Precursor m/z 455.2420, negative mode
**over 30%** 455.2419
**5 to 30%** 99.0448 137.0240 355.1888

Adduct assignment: [M-H]-. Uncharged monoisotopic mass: 456.2512. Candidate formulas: C21H37N4O5P (-1.9 ppm), C21H34F2N6OS (+2.2 ppm), C15H36N8O6S (+3.1 ppm), C27H36O6 (-4.2 ppm), C19H38ClFN4O5 (-4.8 ppm); 61 CHNOPSFCl formulas within 5 ppm. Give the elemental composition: C27H36O6. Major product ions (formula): 355.1888 C22H27O4-, 137.0240 C7H5O3-, 99.0448 C5H7O2-. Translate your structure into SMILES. CC=C(C)C(=O)OC1C=C(C)CC(OC(=O)c2ccc(O)cc2)C2C1(C)CCC2(O)C(C)C. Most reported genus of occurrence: Ferula. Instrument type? Orbitrap ID-X. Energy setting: NCE 20%.
